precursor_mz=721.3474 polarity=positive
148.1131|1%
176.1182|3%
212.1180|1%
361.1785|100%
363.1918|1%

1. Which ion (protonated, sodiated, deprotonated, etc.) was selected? [2M+H]+
2. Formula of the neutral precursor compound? C20H20N6O
3. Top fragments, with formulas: 361.1785 C20H21N6O+; 176.1182 C10H14N3+
4. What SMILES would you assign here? c1cc(-c2noc(C3CCc4nnn(C5CCC5)c4C3)n2)c2cc[nH]c2c1
5. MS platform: Bruker timsTOF Pro 2
6. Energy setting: 40 eV
7. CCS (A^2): 260.6
